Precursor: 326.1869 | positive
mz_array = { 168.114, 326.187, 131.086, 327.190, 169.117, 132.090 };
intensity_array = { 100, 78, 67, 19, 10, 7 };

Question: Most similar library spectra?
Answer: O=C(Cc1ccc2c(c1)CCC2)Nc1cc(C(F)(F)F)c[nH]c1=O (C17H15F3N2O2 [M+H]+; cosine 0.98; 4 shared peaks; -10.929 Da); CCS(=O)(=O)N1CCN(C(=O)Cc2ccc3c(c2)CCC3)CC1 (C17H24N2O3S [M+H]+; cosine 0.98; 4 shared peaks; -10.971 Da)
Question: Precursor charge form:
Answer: [M+H]+
Question: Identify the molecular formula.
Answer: C19H23N3O2
Question: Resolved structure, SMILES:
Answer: Cc1noc(C2CCN(C(=O)C3CCCc4ccccc43)CC2)n1
Question: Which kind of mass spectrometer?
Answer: Bruker timsTOF Pro 2
Question: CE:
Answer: 20 eV
Question: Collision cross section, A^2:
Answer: 180.3
